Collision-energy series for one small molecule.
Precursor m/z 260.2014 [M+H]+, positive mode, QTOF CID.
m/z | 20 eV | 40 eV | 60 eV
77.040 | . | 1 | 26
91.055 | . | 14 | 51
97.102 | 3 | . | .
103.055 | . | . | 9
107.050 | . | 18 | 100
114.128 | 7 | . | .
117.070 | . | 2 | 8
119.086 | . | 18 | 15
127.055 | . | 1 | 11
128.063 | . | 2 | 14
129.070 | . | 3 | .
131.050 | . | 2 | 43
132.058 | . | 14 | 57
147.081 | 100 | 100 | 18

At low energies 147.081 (C10H11O+) dominates the spectrum; 107.050 (C7H7O+) does so at high energies.
{"formula": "C17H25NO", "smiles": "CC1(C)CC(CNC2CCCc3ccc(O)cc32)C1"}
